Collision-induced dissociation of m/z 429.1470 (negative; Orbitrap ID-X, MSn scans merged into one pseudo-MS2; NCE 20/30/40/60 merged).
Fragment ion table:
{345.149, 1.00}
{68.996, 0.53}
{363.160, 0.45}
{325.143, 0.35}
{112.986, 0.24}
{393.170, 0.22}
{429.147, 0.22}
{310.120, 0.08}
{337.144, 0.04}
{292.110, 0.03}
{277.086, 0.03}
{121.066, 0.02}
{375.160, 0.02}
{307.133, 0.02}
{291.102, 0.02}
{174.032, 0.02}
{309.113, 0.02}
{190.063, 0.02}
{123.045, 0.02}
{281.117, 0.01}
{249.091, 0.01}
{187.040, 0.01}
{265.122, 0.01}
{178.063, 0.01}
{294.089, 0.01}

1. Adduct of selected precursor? [M+Cl]-
2. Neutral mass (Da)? 394.1792
3. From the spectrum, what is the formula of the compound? C21H27FO6
4. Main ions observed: 393.170 C21H26FO6-; 363.160 C20H24FO5-; 325.143 C20H21O4-
5. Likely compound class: Hydroxysteroids
6. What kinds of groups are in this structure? ketone; alcohol; steroid-type tetracycle
7. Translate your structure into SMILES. C1C(O)C2(F)C(CCC3=CC(=O)C=CC32C)C2CC(O)C(O)(C(=O)CO)C12C
8. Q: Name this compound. triamcinolone
